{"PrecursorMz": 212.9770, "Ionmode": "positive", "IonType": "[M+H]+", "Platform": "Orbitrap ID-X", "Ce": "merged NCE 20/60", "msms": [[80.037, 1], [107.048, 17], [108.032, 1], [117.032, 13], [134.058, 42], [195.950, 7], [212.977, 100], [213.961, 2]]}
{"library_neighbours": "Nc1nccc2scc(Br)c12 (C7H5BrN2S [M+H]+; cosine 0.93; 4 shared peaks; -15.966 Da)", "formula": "C6H5BrN4", "class": "Organoheterocyclic compounds > Pyrrolopyrimidines", "smiles": "Nc1[nH]cnc2ncc(Br)c1-2"}
